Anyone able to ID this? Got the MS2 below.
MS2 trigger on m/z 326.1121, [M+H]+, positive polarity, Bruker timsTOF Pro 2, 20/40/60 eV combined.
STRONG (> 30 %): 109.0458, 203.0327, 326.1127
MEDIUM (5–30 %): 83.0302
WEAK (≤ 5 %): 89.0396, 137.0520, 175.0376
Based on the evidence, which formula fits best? C15H14F3N3O2
Propose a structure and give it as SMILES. Cc1cc(C(=O)N2CCCc3n[nH]cc32)ccc1OC(F)(F)F
Compound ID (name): 4-[3-methyl-4-(trifluoromethoxy)benzoyl]-2H,4H,5H,6H,7H-pyrazolo[4,3-b]pyridine
